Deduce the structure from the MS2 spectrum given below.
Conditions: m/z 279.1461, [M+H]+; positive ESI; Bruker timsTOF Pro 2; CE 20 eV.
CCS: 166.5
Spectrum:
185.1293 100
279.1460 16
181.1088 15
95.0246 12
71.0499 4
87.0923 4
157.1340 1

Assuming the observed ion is [M+H]+, M is 279.1461 - 1.0073 = 278.1388 Da.
Formula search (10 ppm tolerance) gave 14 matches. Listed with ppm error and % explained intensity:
C11H23N2O4P -2.6 ppm, 91%
C12H23ClN2O3 -3.2 ppm, 91%
C13H18N4O3 +3.4 ppm, 100%
C8H16F2N8O -9.7 ppm, 100%
Parsimony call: C13H18N4O3 (+3.4 ppm, RDBE 7) beats C8H16F2N8O, which covers the fragments equally but needs more heteroatom kinds.
What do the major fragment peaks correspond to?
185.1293 C9H17N2O2+, loss of C4H2N2O
181.1088 C8H13N4O+, loss of C5H6O2
95.0246 C4H3N2O+, loss of C9H16N2O2
87.0923 C4H11N2+, loss of C9H8N2O3
71.0499 C4H7O+, loss of C9H12N4O2
Structure: O=C(c1cn[nH]c1)N1CCN(C(=O)C2CCCO2)CC1 (C13H18N4O3).
